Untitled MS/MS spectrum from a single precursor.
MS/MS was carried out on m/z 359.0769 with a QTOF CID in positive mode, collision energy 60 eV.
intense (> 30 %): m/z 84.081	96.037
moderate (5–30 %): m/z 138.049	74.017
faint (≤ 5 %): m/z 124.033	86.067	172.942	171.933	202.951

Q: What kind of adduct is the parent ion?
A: [M+H]+
Q: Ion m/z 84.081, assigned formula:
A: C5H10N+
Q: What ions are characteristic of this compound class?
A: 84.081 = tetrahydropyridinium (piperidine type)
Q: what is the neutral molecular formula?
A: C15H20BrFN2O2
Q: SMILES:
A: c1(F)cc(Br)ccc1OCCC(=O)N(C)C1CCNCC1
Q: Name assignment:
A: 3-(4-bromo-2-fluorophenoxy)-N-methyl-N-(piperidin-4-yl)propanamide
